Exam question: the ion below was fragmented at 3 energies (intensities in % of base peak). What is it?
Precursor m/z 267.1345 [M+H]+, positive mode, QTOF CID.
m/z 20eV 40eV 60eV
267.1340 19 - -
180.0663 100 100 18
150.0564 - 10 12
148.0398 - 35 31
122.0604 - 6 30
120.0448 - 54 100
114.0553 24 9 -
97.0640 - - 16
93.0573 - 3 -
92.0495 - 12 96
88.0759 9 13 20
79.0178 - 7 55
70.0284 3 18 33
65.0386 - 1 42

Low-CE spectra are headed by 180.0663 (C9H10NO3+); high-CE spectra are headed by 120.0448 (C7H6NO+).
{"fragments": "180.0663 C9H10NO3+; 150.0564 C8H8NO2+; 148.0398 C8H6NO2+; 122.0604 C7H8NO+; 120.0448 C7H6NO+; 114.0553 C5H8NO2+; 92.0495 C6H6N+; 88.0759 C4H10NO+", "formula": "C13H18N2O4", "smiles": "COC(=O)c1c(C)[nH]c(C(=O)N2CCOCC2)c1C"}
